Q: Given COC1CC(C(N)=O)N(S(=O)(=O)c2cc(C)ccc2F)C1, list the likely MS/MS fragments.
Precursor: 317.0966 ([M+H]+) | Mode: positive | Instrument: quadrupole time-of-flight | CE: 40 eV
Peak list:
83.030 9
107.050 3
109.045 100
125.041 7
137.052 29
173.007 85
205.034 3
240.050 19
272.077 6
Collision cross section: 165.5
